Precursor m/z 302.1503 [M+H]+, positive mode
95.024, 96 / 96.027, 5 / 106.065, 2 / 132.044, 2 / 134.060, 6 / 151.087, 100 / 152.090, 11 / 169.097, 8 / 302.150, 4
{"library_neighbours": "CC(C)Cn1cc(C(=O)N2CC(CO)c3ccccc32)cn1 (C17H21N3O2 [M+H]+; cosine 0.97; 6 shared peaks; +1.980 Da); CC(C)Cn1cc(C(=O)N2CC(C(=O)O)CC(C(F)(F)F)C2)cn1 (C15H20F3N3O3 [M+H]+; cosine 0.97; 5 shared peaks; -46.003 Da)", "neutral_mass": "301.1426", "candidate_formulas": "C16H19N3O3 (+1.3 ppm), C16H22ClF2N (+7.1 ppm), C10H24ClN3O5 (+8.6 ppm), C14H18F3N3O (+9.4 ppm); 31 CHNOPSFCl formulas within 10 ppm", "formula": "C16H19N3O3", "precursor_ion": "C16H20N3O3+", "smiles": "CC(C)Cn1cc(C(=O)Nc2ccccc2CC(=O)O)cn1", "instrument": "Bruker timsTOF Pro 2", "collision_energy": "20/40/60 eV combined", "ccs": "173.7"}
